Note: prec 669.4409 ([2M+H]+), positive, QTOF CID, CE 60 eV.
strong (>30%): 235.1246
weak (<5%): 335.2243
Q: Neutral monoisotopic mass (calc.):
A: 334.2169
Q: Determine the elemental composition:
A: C18H27FN4O
Q: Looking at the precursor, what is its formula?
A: C36H55F2N8O2+
Q: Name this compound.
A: 1-{1-[4-(4-ethylpiperazin-1-yl)-3-fluorobenzoyl]pyrrolidin-3-yl}methanamine
Q: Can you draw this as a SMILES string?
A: CCN1CCN(c2ccc(C(=O)N3CCC(CN)C3)cc2F)CC1
